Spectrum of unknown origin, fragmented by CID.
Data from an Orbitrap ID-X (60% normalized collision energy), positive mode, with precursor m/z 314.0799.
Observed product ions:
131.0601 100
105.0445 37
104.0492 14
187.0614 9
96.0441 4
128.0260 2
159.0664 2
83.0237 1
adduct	[M+H]+
formula	C15H12ClN5O
rdbe	12
groups	amide, benzene ring, pyridine, aryl chloride
smiles	O=C(Cc1nc(-c2ccccn2)n[nH]1)Nc1ccc(Cl)cc1
